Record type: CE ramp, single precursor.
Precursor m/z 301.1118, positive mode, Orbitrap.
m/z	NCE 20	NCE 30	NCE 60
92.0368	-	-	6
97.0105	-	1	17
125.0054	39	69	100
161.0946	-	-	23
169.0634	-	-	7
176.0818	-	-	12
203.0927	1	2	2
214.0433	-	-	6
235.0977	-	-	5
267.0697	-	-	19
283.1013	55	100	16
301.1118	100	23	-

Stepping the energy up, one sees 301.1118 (C15H17N4OS+) lose its lead to 125.0054 (C6H5OS+).
Precursor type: [M+H]+. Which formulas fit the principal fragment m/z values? 283.1013 C15H15N4S+; 267.0697 C14H11N4S+; 161.0946 C9H11N3+; 125.0054 C6H5OS+; 97.0105 C5H5S+. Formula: C15H16N4OS. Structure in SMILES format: Cc1ccsc1C(=O)Nc1cccn2nc(C(C)C)nc12. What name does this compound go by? 3-METHYL-N-[2-(PROPAN-2-YL)-[1,2,4]TRIAZOLO[1,5-A]PYRIDIN-8-YL]THIOPHENE-2-CARBOXAMIDE.
